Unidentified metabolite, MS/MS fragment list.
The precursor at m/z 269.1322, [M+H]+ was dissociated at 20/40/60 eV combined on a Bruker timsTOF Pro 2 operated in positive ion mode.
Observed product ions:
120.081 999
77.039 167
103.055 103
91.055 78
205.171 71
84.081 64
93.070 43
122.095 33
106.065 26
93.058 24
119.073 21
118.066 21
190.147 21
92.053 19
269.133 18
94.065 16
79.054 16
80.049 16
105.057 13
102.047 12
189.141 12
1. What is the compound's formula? C13H20N2O2S
2. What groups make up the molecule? aniline nitrogen; sulfonamide; benzene ring; piperidine
3. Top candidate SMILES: Cc1cccc(NS(=O)(=O)N2CCCCC2)c1C
